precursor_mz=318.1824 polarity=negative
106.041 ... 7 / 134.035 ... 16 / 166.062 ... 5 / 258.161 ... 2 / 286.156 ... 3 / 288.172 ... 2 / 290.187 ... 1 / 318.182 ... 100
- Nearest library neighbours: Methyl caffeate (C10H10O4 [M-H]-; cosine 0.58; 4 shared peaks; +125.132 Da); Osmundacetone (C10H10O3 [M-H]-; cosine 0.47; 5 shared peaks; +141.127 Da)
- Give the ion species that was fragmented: [M-H]-
- What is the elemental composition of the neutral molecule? C17H25N3O3
- Peak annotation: 286.156 C16H20N3O2-, 166.062 C7H8N3O2-, 134.035 C6H4N3O-, 106.041 C5H4N3-
- Compound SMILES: COC(=O)C1c2cn[nH]c2CN1C(=O)CCC1CCCCCC1
- Which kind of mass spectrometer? Orbitrap ID-X
- Energy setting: NCE 20
